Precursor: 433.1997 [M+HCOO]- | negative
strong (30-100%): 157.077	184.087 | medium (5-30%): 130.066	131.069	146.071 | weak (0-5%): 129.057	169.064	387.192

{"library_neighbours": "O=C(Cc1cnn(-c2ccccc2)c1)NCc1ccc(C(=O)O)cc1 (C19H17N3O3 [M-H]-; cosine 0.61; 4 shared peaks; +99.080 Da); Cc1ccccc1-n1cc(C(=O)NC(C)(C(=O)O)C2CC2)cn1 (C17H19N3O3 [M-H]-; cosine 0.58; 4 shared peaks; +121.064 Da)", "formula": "C22H24N6O", "groups": "urea; benzene ring; pyridine; piperidine; pyrazole", "smiles": "O=C(NC1CCN(c2ccccn2)CC1)N1Cc2cnn(-c3ccccc3)c2C1", "instrument": "Bruker timsTOF Pro 2", "collision_energy": "40 eV", "ccs": "281.3"}
